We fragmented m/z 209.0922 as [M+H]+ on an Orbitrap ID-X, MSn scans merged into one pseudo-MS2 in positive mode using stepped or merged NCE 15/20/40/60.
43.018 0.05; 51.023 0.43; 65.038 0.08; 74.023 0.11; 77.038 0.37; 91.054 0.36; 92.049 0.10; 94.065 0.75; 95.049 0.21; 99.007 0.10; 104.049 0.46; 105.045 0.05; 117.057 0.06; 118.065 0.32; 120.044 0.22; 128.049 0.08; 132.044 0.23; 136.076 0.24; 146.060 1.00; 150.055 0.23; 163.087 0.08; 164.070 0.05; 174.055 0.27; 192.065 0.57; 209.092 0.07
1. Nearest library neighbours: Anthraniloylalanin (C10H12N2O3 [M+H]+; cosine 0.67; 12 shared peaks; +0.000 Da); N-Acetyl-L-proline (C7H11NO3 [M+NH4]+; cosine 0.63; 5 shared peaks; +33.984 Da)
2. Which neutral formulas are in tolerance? C10H12N2O3 (+0.6 ppm), C8H14F2N2S (+1.7 ppm), C7H13FN2O4 (-4.9 ppm); 4 CHNOPSFCl formulas within 5 ppm
3. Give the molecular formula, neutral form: C10H12N2O3
4. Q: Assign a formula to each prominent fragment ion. 192.065 C10H10NO3+; 174.055 C10H8NO2+; 146.060 C9H8NO+; 118.065 C8H8N+; 104.049 C7H6N+; 94.065 C6H8N+; 91.054 C7H7+; 77.038 C6H5+
5. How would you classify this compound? Carbonyl compounds
6. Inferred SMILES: Nc1ccccc1C(=O)CC(N)C(=O)O
7. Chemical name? kynurenine
8. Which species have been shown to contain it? Homo sapiens
